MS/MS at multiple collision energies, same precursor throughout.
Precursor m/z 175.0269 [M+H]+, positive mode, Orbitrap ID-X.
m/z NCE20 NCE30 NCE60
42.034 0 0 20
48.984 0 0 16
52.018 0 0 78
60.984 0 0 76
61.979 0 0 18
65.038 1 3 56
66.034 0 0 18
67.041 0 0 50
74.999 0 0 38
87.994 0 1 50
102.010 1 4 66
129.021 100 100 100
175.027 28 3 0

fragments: 129.021 C5H6ClN2+; 66.034 C4H4N+
formula: C6H7ClN2O2
smiles: Cc1nn(CC(=O)O)cc1Cl
